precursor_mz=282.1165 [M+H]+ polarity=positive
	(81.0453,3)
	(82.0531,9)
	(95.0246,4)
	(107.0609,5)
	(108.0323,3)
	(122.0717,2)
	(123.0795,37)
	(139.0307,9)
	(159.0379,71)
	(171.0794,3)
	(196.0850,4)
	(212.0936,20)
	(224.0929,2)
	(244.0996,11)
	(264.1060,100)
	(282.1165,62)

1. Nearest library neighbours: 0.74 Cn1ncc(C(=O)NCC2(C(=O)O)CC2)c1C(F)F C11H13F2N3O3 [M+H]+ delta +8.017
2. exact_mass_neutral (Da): 281.1088
3. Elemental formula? C12H13F2N5O
4. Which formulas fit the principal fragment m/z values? 264.1060 C12H12F2N5+, 244.0996 C12H11FN5+, 212.0936 C11H10N5+, 159.0379 C6H5F2N2O+, 139.0307 C6H4FN2O+, 107.0609 C6H7N2+, 95.0246 C4H3N2O+, 82.0531 C4H6N2+
5. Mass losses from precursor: H2O (water) to 264.1060
6. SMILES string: Cc1nccc(CNC(=O)c2ccn(CC(F)F)n2)n1
7. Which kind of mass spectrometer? Bruker timsTOF Pro 2
8. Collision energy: stepped 20/40/60 eV
9. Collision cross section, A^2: 164.3
